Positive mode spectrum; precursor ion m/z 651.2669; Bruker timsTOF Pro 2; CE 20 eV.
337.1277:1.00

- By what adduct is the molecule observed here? [2M+Na]+
- State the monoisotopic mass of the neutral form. 314.1379
- What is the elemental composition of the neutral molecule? C16H18N4O3
